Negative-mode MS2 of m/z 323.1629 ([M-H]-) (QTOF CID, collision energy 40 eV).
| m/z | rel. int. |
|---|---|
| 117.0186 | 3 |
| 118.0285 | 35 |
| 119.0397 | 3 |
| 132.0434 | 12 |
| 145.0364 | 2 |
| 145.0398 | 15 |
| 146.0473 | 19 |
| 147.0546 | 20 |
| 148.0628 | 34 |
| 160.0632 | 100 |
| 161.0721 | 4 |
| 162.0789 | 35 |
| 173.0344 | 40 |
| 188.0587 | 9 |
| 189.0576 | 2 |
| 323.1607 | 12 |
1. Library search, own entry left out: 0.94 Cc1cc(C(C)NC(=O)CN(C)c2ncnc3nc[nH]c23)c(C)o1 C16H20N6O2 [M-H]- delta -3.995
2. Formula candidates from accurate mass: C17H20N6O (+1.0 ppm), C16H33ClS2 (-3.2 ppm), C15H30FO2PS (+4.2 ppm), C13H28N2O5S (-5.3 ppm), C11H22F2N6O3 (-6.1 ppm); 34 CHNOPSFCl formulas within 10 ppm
3. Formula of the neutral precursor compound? C17H20N6O
4. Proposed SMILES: c1(N(C)CC(=O)NCC(C)c2ccccc2)ncnc2nc[nH]c12
5. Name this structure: 2-[methyl(7H-purin-6-yl)amino]-N-(2-phenylpropyl)acetamide
